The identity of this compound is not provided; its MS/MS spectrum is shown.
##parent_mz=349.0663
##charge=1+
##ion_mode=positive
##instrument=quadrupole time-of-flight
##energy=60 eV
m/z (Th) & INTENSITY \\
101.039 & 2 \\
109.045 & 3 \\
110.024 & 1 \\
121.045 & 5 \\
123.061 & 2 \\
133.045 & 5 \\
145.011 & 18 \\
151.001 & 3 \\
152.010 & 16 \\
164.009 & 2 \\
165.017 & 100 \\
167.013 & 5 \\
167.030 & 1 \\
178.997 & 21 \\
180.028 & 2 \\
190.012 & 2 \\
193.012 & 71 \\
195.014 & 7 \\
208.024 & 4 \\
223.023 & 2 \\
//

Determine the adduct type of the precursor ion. [M+H]+. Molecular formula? C16H13FN2O4S. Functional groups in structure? ester, amide, methoxy, benzene ring, thiophene, aryl fluoride. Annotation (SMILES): COC(=O)c1sc2cccc(F)c2c1CNC(=O)Cc1ccon1.
